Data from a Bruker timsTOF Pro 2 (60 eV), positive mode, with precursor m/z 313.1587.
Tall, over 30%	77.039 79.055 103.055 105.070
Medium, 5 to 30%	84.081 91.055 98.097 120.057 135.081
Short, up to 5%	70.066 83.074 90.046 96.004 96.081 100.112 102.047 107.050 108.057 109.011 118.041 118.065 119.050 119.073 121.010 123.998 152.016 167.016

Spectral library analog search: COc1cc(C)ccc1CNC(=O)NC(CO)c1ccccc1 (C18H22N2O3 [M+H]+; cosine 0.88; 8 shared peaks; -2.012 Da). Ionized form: [M+H]+. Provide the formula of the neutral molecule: C15H24N2O3S. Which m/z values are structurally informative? 91.055 = benzyl/tropylium; 84.081 = tetrahydropyridinium (piperidine type); 77.039 = phenyl. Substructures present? methoxy; sulfonamide; benzene ring; piperidine. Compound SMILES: c1(OC)ccccc1CCNS(=O)(=O)N1CCCCC1C.
